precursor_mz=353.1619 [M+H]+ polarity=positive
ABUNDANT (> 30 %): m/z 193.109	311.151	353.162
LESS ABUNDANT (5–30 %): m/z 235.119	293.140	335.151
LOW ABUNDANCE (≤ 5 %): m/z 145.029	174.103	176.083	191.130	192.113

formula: C19H20N4O3
groups: amide, benzene ring, piperidine, furan, pyrazole
smiles: CC(=O)Nc1c[nH]nc1C1CCCN(C(=O)c2cc3ccccc3o2)C1
instrument: Bruker timsTOF Pro 2
collision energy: 20 eV
ccs: 184.1
